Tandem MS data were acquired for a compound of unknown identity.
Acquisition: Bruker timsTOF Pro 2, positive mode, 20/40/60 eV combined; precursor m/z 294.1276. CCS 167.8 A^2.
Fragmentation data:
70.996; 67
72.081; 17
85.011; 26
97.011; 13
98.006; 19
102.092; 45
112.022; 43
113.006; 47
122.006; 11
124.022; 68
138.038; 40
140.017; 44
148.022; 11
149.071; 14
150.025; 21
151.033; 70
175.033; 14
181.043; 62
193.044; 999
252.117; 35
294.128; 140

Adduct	[M+H]+
Formula	C14H19N3O2S
Smiles	CC(=O)N(CCc1nc(-c2cnoc2C)cs1)C(C)C
